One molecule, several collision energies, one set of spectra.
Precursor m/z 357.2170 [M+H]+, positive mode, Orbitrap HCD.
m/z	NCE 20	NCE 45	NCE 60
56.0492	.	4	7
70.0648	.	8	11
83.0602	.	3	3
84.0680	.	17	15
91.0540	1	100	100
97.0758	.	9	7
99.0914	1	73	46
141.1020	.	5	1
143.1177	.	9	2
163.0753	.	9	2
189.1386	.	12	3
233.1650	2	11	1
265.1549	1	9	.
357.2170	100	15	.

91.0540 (C7H7+) becomes the base peak at high energy, while 357.2170 (C21H29N2O3+) holds that role at low energy.
FRAGMENTS: 233.1650 C14H21N2O+; 189.1386 C12H17N2+; 99.0914 C5H11N2+; 91.0540 C7H7+; 84.0680 C4H8N2+; 70.0648 C4H8N+
FORMULA: C21H28N2O3
SMILES: COc1cccc(OCC(O)CN2CCN(Cc3ccccc3)CC2)c1
NAME: 1-(4-benzyl-1-piperazinyl)-3-(3-methoxyphenoxy)-2-propanol
